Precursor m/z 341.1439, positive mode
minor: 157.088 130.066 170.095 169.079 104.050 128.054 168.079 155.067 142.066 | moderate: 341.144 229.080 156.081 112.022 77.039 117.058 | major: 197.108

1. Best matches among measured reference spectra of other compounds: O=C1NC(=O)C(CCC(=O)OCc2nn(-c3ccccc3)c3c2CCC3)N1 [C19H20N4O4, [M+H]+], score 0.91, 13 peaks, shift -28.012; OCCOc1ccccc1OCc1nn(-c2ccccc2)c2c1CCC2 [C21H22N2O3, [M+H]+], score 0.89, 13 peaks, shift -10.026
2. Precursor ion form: [M+H]+
3. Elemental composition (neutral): C18H20N4OS
4. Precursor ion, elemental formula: C18H21N4OS+
5. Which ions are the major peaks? 229.080 C13H13N2S+; 197.108 C13H13N2+; 104.050 C7H6N+; 77.039 C6H5+
6. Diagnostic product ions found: 77.039 = phenyl
7. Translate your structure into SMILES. Cc1nnc(C(C)SCc2nn(-c3ccccc3)c3c2CCC3)o1
8. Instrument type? Bruker timsTOF Pro 2
9. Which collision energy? 20/40/60 eV combined
10. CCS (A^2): 180.9
